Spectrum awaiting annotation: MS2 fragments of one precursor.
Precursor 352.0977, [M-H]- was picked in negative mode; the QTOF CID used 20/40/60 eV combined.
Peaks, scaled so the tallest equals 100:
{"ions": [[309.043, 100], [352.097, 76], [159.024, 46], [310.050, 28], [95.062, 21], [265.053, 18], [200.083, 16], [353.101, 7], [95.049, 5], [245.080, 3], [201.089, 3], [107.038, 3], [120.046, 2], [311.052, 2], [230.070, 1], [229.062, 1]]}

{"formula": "C15H19N3O5S", "smiles": "Cc1cnn(C)c1S(=O)(=O)Nc1cccc(C(=O)O)c1OC(C)C"}
